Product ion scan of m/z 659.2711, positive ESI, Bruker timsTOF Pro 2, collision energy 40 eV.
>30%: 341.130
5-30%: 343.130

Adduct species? [2M+Na]+
Suggest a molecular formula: C17H22N2O2S
